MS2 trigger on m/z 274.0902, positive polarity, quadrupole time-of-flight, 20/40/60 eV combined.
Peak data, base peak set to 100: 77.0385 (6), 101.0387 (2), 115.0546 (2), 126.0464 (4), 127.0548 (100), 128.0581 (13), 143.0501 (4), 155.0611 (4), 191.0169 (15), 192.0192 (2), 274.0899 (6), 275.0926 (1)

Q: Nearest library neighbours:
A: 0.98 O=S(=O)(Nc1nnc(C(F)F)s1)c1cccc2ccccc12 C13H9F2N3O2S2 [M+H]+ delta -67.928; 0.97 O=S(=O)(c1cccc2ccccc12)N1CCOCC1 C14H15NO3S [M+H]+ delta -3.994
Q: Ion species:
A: [M+H-H2O]+
Q: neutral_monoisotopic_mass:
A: 291.0929
Q: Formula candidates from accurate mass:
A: C9H16F3NO6 (+1.8 ppm), C15H17NO3S (+2.0 ppm), C12H16ClF2N3O (-5.2 ppm); 30 CHNOPSFCl formulas within 10 ppm
Q: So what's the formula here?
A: C15H17NO3S
Q: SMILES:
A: c1cc(S(=O)(=O)NCC2(O)CCC2)c2ccccc2c1
